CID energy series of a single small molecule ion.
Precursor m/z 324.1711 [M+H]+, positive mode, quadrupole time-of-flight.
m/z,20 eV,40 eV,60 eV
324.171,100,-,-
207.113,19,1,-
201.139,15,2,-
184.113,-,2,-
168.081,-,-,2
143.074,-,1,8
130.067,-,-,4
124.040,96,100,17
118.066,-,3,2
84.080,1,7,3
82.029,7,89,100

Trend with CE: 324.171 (C19H22N3O2+) dominant early, 82.029 (C4H4NO+) dominant late.
formula	C19H21N3O2
name	3-[1-(3,5-dimethyl-1,2-oxazole-4-carbonyl)piperidin-4-yl]-1H-indole
smiles	Cc1noc(C)c1C(=O)N1CCC(c2c[nH]c3ccccc23)CC1
